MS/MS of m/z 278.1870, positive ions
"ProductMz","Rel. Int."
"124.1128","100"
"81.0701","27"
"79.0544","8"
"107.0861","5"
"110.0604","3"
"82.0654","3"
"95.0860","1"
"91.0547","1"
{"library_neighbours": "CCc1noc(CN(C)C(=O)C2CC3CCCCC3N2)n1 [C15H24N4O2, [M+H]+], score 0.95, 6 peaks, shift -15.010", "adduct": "[M+H]+", "candidate_formulas": "C8H23N9S (0.0 ppm), C12H24FN3O3 (-1.6 ppm), C15H23N3O2 (+2.5 ppm), C14H28ClNO2 (-4.1 ppm), C10H24ClN7 (+5.6 ppm); 8 CHNOPSFCl formulas within 10 ppm", "formula": "C15H23N3O2", "rdbe": "6", "smiles": "CCc1cc(CNC(=O)C2CC3CCCCC3N2)on1", "instrument": "Bruker timsTOF Pro 2", "collision_energy": "40 eV", "ccs": "170.5"}
